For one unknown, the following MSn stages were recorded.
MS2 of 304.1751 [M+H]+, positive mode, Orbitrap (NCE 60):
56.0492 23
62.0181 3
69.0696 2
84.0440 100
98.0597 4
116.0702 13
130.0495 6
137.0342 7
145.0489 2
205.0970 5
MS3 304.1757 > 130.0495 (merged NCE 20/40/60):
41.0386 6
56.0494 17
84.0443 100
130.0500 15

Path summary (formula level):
C14H26NO6+ -(C9H18O3)-> C5H8NO3+
Determine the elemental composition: C14H25NO6. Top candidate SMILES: COC(=O)CCC(NC(=O)OC(C)C)C(=O)OC(C)(C)C.
